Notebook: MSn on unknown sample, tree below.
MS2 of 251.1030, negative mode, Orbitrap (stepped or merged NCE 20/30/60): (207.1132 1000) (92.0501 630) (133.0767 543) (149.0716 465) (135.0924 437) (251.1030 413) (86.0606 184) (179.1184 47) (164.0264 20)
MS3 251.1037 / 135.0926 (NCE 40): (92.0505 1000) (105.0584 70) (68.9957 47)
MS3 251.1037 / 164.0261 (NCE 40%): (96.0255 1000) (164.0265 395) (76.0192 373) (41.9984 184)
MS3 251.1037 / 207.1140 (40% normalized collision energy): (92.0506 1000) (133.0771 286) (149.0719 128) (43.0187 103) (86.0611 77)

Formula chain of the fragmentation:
C12H15N2O4-, minus C4H4O4 gives C8H11N2-
C12H15N2O4-, minus CO2 gives C11H15N2O2-
Which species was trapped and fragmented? [M-H]-
Which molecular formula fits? C12H16N2O4
Candidate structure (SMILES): Cc1nc(C(=O)N(C)CC(C)O)ccc1C(=O)O
